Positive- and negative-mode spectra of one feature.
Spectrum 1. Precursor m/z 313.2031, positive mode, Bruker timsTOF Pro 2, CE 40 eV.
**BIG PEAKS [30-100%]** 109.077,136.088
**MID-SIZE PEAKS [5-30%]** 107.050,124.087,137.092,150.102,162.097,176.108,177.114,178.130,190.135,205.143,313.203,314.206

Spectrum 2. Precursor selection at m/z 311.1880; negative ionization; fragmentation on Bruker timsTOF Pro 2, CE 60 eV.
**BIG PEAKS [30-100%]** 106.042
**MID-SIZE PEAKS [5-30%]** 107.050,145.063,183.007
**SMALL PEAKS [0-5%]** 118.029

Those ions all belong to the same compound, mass 312.1958 from 313.2031 as [M+H]+, 312.1953 from 311.1880 as [M-H]-.
1. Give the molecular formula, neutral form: C18H24N4O
2. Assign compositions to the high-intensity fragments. from the [M+H]+ precursor, 176.108 C11H14NO+, 150.102 C8H12N3+, 136.088 C7H10N3+, 109.077 C6H9N2+, 107.050 C7H7O+
3. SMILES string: CCc1cc(N2CCC(NCc3cccc(O)c3)CC2)ncn1
